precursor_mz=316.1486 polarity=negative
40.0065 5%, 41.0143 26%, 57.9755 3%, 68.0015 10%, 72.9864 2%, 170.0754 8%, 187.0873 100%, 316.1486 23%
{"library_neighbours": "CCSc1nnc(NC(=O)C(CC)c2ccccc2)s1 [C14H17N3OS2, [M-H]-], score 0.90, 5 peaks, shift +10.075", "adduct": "[M-H]-", "formula": "C17H23N3OS", "smiles": "CC(C)(C)Cc1nnc(NC(=O)CCCc2ccccc2)s1", "instrument": "Orbitrap ID-X, MSn scans merged into one pseudo-MS2", "collision_energy": "merged NCE 20/40/45/60"}
